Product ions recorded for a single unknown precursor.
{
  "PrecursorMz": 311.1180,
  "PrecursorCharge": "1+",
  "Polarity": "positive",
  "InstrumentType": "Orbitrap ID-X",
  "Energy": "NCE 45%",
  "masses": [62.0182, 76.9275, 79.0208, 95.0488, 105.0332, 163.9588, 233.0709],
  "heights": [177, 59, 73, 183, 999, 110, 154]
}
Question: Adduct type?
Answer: [M+H]+
Question: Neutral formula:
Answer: C21H14N2O
Question: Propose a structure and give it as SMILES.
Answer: Cc1c(C#N)c2c3ccccc3ccn2c1C(=O)c1ccccc1
